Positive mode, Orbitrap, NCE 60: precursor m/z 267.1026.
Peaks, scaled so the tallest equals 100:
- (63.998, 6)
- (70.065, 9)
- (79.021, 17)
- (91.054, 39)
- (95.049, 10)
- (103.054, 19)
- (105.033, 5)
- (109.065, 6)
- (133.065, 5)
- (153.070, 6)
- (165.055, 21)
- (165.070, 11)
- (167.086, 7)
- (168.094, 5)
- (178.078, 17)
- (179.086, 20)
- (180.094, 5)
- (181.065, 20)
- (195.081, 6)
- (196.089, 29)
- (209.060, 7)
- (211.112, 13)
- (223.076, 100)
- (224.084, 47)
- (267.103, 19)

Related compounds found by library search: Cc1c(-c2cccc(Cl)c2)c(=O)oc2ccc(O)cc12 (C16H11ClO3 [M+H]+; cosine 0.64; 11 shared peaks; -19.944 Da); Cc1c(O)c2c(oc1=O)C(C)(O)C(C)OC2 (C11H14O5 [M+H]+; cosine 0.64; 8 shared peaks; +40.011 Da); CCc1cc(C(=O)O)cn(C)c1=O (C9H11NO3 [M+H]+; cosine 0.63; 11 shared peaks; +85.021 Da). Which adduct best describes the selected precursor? [M+H]+. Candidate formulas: C11H20Cl2N2O (+0.2 ppm), C9H16ClFN4O2 (+2.8 ppm), C7H15FN6O2S (-3.0 ppm), C17H14O3 (+3.9 ppm), C8H19N4O2PS (-4.9 ppm); 13 CHNOPSFCl formulas within 5 ppm. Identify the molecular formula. C17H14O3. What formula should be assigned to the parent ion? C17H15O3+. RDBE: 11. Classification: Phenylpropanoids and polyketides > Isoflavonoids > O-methylated isoflavonoids. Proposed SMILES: c1c(OC)cc2occ(-c3ccccc3)c(=O)c2c1C. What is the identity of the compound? 5-Methyl-7-methoxyisoflavone.
